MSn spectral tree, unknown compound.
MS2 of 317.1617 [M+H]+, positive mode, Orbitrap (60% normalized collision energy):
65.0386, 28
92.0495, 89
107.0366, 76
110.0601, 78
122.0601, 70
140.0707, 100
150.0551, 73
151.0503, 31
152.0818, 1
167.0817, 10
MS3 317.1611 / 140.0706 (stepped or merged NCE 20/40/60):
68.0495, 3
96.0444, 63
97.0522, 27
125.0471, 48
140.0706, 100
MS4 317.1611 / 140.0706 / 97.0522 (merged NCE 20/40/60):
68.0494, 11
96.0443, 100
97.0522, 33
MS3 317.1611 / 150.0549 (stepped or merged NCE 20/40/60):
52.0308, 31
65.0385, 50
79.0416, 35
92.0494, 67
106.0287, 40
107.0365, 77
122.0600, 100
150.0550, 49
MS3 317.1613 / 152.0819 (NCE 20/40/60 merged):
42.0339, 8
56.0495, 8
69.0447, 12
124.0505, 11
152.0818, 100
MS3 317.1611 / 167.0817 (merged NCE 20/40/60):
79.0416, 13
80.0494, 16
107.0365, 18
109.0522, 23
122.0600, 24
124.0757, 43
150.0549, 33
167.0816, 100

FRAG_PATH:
C16H21N4O3+, minus C8H13N3O gives C8H8NO2+
C16H21N4O3+, minus C9H11NO2 gives C7H10N3O+
C16H21N4O3+, minus C8H10N2O gives C8H11N2O2+
Formula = C16H20N4O3
Smiles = COc1cncc(C(=O)NC2CCCC2Oc2cn[nH]c2)c1C
